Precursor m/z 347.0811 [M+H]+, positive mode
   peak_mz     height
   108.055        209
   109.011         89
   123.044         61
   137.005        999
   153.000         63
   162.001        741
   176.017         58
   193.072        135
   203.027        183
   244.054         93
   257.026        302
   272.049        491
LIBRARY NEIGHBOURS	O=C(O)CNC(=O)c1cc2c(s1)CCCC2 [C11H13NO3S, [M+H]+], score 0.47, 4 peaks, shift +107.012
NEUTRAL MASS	346.0736
CANDIDATE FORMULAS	C15H14N4O4S (+0.7 ppm), C12H18ClF3N2O2S (+2.5 ppm), C7H14Cl2F2N10 (-2.8 ppm), C9H17Cl2FN6O3 (+4.3 ppm); 57 CHNOPSFCl formulas within 5 ppm
FORMULA	C15H14N4O4S
PRECURSOR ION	C15H15N4O4S+
RDBE	11
SMILES	Cn1c(=O)c2nc(Sc3ccccc3C(=O)O)n(C)c2n(C)c1=O
INSTRUMENT	Orbitrap ID-X
COLLISION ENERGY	NCE 60%
